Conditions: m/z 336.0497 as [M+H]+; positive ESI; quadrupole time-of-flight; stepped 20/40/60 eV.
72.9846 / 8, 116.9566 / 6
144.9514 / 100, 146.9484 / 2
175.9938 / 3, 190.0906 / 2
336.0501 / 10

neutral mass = 335.0417
candidate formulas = C13H18ClNO3S2 (+2.3 ppm), C9H14ClF3N3O3P (+3.2 ppm), C13H15ClFNO4S (+8.9 ppm); 95 CHNOPSFCl formulas within 10 ppm
formula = C13H18ClNO3S2
fragments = 175.9938 C6H7ClNOS+; 144.9514 C5H2ClOS+; 116.9566 C4H2ClS+
name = 5-chloro-N-(2-methanesulfonylcyclohexyl)-N-methylthiophene-2-carboxamide
smiles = CN(C(=O)c1ccc(Cl)s1)C1CCCCC1S(C)(=O)=O
